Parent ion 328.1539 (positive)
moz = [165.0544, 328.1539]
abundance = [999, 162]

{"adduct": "[M+H]+", "neutral_mass": "327.1471", "formula": "C19H21NO4", "groups": "amide; methoxy; benzene ring", "smiles": "COc1cccc(C(=O)NCC2Cc3ccccc3CO2)c1OC", "instrument": "Orbitrap ID-X", "collision_energy": "NCE 20"}
